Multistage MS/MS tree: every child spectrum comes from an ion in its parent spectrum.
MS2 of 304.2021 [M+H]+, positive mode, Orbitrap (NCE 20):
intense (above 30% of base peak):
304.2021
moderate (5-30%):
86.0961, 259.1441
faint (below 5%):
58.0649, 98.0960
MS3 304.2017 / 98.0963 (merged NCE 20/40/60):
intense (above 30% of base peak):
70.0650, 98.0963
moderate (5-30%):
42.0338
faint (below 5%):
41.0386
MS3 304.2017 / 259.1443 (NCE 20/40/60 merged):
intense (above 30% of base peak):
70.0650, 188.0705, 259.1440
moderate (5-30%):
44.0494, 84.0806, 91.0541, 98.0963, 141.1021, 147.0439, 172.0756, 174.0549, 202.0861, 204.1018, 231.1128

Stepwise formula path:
C17H26N3O2+, minus C11H14N2O2 gives C6H12N+
C17H26N3O2+, minus C2H7N gives C15H19N2O2+
Formula: C17H25N3O2
Smiles: CN(C)CCCNCCCNc1cc(=O)oc2ccccc12
